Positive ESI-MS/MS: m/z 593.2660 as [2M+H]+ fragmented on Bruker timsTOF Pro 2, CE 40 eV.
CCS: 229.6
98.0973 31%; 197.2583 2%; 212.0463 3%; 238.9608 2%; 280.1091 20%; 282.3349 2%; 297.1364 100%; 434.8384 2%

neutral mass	296.1292
formula	C15H21ClN2O2
smiles	CC1CC(N)CCN1C(=O)CCOc1cccc(Cl)c1
